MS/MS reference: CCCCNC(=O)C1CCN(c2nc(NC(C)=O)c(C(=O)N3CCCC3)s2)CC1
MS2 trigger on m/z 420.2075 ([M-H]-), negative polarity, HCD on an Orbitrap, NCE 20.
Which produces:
208.054 (8), 250.063 (6), 349.132 (43), 378.195 (20), 420.206 (100)
